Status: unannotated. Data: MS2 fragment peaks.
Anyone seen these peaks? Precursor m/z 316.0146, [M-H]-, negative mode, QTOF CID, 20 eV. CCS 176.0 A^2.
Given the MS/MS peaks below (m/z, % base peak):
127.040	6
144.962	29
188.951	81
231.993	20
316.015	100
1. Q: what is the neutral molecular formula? C13H13Cl2NO4
2. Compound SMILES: C(C(=O)O)C1CN(C(=O)c2cccc(Cl)c2Cl)CCO1
